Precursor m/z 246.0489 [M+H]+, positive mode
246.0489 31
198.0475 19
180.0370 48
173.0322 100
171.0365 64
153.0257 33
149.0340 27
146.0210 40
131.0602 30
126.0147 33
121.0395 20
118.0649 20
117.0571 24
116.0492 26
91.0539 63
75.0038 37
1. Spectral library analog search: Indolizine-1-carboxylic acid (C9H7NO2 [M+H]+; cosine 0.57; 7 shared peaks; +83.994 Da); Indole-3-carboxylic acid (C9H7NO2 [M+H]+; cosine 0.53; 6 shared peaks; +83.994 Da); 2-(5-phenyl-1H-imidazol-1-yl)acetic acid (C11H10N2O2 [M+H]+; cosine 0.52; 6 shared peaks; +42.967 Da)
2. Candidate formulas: C9H6F3N3O2 (+1.7 ppm), C5H16N3O2PS2 (-2.2 ppm), C7H17ClNO2PS (+4.1 ppm); 12 CHNOPSFCl formulas within 5 ppm
3. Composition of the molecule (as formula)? C9H6F3N3O2
4. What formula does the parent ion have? C9H7F3N3O2+
5. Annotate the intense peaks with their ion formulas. 198.0475 C8H6F2N3O+, 180.0370 C8H4F2N3+
6. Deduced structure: Cc1cc(C(F)(F)F)n2nc(C(=O)O)cc2n1
7. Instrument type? Orbitrap ID-X
8. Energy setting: NCE 60
